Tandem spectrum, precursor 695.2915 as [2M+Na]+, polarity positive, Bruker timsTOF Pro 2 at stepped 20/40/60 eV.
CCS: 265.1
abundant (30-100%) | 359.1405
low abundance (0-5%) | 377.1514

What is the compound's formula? C17H24N2O3S
Determine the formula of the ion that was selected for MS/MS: C34H48N4NaO6S2+
Degree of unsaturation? 7
